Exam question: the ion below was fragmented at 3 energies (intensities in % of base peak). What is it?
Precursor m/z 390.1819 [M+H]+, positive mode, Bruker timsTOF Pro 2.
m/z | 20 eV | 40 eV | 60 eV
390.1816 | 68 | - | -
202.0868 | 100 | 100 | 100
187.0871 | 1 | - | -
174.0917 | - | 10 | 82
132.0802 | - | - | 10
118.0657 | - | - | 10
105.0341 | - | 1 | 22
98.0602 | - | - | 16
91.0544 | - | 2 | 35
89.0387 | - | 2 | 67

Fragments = 202.0868 C12H12NO2+; 174.0917 C11H12NO+; 132.0802 C9H10N+; 118.0657 C8H8N+; 105.0341 C7H5O+; 98.0602 C5H8NO+; 91.0544 C7H7+; 89.0387 C7H5+
Formula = C23H23N3O3
Name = 1'-{4-[(2-oxopyrrolidin-1-yl)methyl]benzoyl}-1,2-dihydrospiro[indole-3,3'-pyrrolidin]-2-one
Smiles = O=C1CCCN1Cc1ccc(C(=O)N2CCC3(C2)C(=O)Nc2ccccc23)cc1
